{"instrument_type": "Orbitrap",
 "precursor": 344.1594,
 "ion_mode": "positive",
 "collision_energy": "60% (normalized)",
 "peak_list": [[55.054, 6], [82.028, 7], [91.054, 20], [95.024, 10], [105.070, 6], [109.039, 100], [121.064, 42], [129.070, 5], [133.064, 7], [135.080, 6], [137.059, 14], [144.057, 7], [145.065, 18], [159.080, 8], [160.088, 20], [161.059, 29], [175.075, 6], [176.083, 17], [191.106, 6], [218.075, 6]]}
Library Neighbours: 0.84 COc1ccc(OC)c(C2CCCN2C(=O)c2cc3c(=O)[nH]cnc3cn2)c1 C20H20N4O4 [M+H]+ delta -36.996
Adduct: [M+H]+
Candidate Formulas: C13H22ClN7O2 (-0.7 ppm), C11H18FN9O3 (+1.3 ppm), C11H26FN5O2S2 (+2.7 ppm), C18H21N3O4 (-3.2 ppm), C16H20F3N3O2 (+4.0 ppm); 23 CHNOPSFCl formulas within 5 ppm
Formula: C18H21N3O4
Fragments: 176.083 C11H12O2+; 161.059 C10H9O2+; 145.065 C10H9O+; 137.059 C8H9O2+; 121.064 C8H9O+; 109.039 C5H5N2O+; 95.024 C4H3N2O+; 91.054 C7H7+
Smiles: COc1ccc(OC)c(C2CCCN2C(=O)c2ccnc(OC)n2)c1
